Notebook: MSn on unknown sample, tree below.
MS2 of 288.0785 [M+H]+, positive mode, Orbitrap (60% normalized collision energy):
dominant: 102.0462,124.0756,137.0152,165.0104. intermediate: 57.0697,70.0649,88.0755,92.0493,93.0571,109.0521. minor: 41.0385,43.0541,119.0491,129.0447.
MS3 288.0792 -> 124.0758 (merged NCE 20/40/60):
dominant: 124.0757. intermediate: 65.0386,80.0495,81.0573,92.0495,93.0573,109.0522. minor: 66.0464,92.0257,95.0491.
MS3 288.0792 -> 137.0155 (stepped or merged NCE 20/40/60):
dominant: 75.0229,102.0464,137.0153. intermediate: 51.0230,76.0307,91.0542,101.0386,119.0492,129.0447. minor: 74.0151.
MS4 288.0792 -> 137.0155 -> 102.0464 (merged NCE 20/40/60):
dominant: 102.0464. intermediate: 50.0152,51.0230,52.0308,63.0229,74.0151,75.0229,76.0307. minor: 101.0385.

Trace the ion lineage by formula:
C16H15ClNO2+ -(C9H5ClO)-> C7H10NO+
C16H15ClNO2+ -(C8H9NO2)-> C8H6Cl+ -(Cl)-> C8H6+
Top-ranked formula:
C16H14ClNO2
Chemical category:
Phenylpropanoids and polyketides > Cinnamic acids and derivatives > Cinnamic acid amides
Inferred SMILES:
COc1cccc(NC(=O)C=Cc2ccc(Cl)cc2)c1
